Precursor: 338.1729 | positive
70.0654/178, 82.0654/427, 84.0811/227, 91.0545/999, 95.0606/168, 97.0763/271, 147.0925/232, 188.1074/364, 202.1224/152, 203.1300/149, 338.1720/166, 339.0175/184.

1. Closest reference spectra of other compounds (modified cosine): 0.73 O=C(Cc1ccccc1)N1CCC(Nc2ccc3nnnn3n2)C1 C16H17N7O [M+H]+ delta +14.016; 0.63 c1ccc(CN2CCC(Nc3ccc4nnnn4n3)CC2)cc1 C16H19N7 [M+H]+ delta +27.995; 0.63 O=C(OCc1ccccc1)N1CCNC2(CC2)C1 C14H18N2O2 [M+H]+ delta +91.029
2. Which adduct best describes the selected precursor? [M+H]+
3. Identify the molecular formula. C17H19N7O
4. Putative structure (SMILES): O=C(Cc1ccccc1)N1CCC(CNc2ccc3nnnn3n2)C1
5. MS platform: Bruker timsTOF Pro 2
6. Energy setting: stepped 20/40/60 eV
7. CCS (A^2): 175.8
